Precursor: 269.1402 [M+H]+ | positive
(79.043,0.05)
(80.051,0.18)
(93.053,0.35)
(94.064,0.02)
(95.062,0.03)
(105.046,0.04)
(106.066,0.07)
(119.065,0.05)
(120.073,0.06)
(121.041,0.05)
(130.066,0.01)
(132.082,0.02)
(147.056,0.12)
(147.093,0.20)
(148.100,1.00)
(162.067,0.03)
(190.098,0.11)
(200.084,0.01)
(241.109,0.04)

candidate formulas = C15H16N4O (+1.9 ppm), C13H21N2O2P (-4.3 ppm), C12H22F2O2S (+7.7 ppm); 17 CHNOPSFCl formulas within 10 ppm
formula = C15H16N4O
rdbe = 10
name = 2-methyl-5-[2-(pyridin-4-yl)pyrrolidine-1-carbonyl]pyrazine
smiles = Cc1cnc(C(=O)N2CCCC2c2ccncc2)cn1
instrument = Bruker timsTOF Pro 2
collision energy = 40 eV
ccs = 168.1
